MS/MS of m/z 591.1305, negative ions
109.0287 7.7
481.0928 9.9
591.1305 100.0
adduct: [M-H]-
formula: C34H24O10
rdbe: 23
smiles: CC12CC(c3ccc(O)cc3O1)C13OC1(c1ccc(O)cc1O)Oc1cc(-c4cc5ccc(O)cc5o4)cc(O)c1C3C2=O
name: Mulberrofuran q
main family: Moraceae
instrument: Orbitrap ID-X
collision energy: 20% (normalized)
